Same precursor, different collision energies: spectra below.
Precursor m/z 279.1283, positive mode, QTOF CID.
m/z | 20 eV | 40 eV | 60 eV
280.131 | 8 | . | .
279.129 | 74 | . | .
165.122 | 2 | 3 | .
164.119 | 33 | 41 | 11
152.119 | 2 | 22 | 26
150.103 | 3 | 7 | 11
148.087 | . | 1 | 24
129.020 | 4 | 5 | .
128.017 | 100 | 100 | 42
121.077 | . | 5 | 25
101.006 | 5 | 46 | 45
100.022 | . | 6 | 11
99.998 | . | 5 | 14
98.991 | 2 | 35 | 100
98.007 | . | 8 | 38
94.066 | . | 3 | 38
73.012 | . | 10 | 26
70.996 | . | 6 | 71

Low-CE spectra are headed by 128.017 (C5H6NOS+); high-CE spectra are headed by 98.991 (C4H3OS+).
adduct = [M+H]+
formula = C13H18N4OS
smiles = CCc1cc(C)nc(N(C)Cc2csnc2OC)n1
